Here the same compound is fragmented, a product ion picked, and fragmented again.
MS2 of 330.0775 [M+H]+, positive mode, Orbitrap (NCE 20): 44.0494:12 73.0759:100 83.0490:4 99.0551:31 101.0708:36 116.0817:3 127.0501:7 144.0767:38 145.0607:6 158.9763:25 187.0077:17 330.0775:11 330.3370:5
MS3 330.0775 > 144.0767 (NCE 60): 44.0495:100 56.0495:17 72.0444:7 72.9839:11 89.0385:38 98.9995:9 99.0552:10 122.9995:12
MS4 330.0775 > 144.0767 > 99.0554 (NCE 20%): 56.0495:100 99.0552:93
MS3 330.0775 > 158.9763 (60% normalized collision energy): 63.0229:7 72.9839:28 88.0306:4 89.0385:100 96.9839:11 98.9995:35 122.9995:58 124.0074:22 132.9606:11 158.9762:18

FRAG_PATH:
C14H18Cl2N3O2+ -(C9H8Cl2)-> C5H10N3O2+ -(CH3NO)-> C4H7N2O+
C14H18Cl2N3O2+ -(C7H13N3O2)-> C7H5Cl2+
Q: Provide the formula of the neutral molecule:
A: C14H17Cl2N3O2
Q: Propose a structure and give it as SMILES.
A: CC(Cc1ccc(Cl)cc1Cl)NC(=O)N1CCNC(=O)C1
